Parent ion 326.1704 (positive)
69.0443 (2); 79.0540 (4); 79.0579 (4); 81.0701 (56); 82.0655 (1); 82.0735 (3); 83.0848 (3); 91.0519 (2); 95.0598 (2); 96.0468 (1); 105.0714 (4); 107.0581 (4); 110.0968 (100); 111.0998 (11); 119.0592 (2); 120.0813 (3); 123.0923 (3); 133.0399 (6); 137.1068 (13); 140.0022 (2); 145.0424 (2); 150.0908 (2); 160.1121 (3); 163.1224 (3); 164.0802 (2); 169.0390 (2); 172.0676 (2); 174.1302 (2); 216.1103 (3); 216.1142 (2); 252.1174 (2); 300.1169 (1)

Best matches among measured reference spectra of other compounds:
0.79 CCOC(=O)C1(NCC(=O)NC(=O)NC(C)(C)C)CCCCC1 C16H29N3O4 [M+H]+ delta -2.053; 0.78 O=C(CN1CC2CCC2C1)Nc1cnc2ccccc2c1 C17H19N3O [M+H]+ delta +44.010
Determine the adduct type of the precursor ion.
[M+Na]+
Formula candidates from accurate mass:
C14H21N7O (+1.4 ppm), C14H29N3S2 (+2.9 ppm), C8H23F2N7O3 (-6.2 ppm), C16H30ClNS (+8.0 ppm); 15 CHNOPSFCl formulas within 10 ppm
Molecular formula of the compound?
C14H21N7O
Formula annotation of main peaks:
137.1068 C8H13N2+, 133.0399 C7H5N2O+, 110.0968 C7H12N+, 107.0581 C4H8N2Na+, 81.0701 C6H9+
Inferred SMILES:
Cc1nc(C2(NCc3nnnn3C3CC3)CCCCC2)no1
Instrument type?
Bruker timsTOF Pro 2
Collision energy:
40 eV
CCS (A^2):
179.3
